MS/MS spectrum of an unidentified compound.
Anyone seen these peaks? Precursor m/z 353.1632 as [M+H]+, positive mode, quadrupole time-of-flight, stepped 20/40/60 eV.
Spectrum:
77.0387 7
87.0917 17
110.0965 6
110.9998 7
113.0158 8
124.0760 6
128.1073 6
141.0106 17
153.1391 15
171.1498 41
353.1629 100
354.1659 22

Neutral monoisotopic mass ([M+H]+): 353.1632 - 1.0073 = 352.1559 Da
59 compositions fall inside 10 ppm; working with C18H25ClN2O3 (+1.6 ppm; RDBE 7).
Fragment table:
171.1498 C9H19N2O+, loss of C9H7ClO2
153.1391 C9H17N2+, loss of C9H9ClO3
141.0106 C7H6ClO+, loss of C11H20N2O2
128.1073 C7H14NO+, loss of C11H12ClNO2
124.0760 C7H10NO+, loss of C11H16ClNO2
113.0158 C6H6Cl+, loss of C12H20N2O3
110.9998 C6H4Cl+, loss of C12H22N2O3
87.0917 C4H11N2+, loss of C14H15ClO3
77.0387 C6H5+, loss of C12H21ClN2O3; phenyl
Substructure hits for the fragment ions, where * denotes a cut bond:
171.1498 *N1CCN(C2CCCC2O)CC1
153.1391 *C1CCCC1N1CCN(*)CC1
141.0106 *COc1ccccc1Cl
113.0158 *c1ccccc1Cl
Structure: O=C(CCOc1ccccc1Cl)N1CCN(C2CCCC2O)CC1 (C18H25ClN2O3).
The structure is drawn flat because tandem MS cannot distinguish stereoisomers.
